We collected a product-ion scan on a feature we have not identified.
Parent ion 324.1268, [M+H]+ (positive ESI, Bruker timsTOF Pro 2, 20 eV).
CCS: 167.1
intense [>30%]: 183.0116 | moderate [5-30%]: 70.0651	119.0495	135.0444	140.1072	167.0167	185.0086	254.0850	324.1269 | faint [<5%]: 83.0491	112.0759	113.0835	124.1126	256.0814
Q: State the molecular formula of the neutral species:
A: C16H21NO4S
Q: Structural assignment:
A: O=S(=O)(c1ccc2c(c1)CCO2)N(CC1CCOC1)C1CC1
